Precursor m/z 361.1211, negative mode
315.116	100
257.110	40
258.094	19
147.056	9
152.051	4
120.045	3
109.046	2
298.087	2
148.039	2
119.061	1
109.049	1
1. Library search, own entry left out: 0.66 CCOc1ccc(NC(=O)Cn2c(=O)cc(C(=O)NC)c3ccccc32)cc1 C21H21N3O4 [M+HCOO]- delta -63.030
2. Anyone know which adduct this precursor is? [M+HCOO]-
3. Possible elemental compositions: C18H21O3P (+0.2 ppm), C9H19ClF2N6O2 (+0.9 ppm), C17H17FN2O3 (+1.8 ppm), C9H24N4O4S2 (-3.2 ppm); 52 CHNOPSFCl formulas within 10 ppm
4. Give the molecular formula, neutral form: C17H17FN2O3
5. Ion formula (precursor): C18H18FN2O5-
6. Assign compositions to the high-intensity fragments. 315.116 C17H16FN2O3-; 258.094 C15H13FNO2-; 257.110 C15H14FN2O-
7. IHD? 10
8. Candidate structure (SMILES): Cc1cc(C(=O)NCc2cccc(OCC(N)=O)c2)ccc1F
9. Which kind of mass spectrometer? Bruker timsTOF Pro 2
10. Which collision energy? 20/40/60 eV combined
11. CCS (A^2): 183.2
